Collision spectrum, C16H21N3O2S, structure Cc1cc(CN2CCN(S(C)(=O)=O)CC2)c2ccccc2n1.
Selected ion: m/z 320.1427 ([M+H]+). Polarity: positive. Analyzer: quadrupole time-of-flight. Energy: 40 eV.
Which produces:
97.0764: 8% = C5H9N2+
98.0839: 2% = C5H10N2+
144.0814: 100% = C10H10N+
156.0814: 4% = C11H10N+
157.0891: 7% = C11H11N+
177.0699: 16%
